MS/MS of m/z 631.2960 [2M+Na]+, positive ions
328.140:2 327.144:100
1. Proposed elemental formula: C15H20N4O3
2. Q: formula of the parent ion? C30H40N8NaO6+
3. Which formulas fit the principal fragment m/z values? 327.144 C15H20N4NaO3+
4. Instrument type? Bruker timsTOF Pro 2
5. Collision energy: 20 eV
6. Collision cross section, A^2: 240.2
